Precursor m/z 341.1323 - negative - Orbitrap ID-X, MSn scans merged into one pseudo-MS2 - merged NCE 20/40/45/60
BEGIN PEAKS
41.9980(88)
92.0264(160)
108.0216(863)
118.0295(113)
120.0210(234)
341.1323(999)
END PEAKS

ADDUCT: [M-H]-
FORMULA: C19H22N2O2S
FRAGMENTS: 120.0210 C7H4O2-; 118.0295 C7H4NO-; 92.0264 C6H4O-; 41.9980 CNO-
SMILES: CCc1ccc(C=NNC(=O)c2ccc(OC3CCCC3)cc2)s1
